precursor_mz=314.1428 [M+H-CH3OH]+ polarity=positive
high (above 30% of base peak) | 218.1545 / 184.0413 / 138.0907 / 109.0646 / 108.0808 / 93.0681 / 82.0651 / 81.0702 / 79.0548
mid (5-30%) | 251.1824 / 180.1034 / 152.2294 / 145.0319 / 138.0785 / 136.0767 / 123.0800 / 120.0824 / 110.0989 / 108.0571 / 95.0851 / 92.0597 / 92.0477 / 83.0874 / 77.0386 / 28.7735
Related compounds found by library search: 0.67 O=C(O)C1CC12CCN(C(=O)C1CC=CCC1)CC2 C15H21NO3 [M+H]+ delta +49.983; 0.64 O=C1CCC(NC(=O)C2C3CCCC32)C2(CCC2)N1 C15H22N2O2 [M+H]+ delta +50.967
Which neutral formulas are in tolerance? C9H27N7O3S2 (+0.2 ppm), C16H27NO5S (+2.2 ppm), C16H28ClN3OS (-7.0 ppm), C12H23N7O3S (+9.9 ppm); 48 CHNOPSFCl formulas within 10 ppm
What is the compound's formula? C16H27NO5S
Annotated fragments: 184.0413 C8H10NO2S+, 81.0702 C6H9+, 79.0548 C6H7+
Rings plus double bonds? 4
Please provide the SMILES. COC(=O)C1CC12CCN(S(=O)(=O)CC(OC)C1CCC1)CC2
Which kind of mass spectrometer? Bruker timsTOF Pro 2
Energy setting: 40 eV
CCS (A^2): 168.6
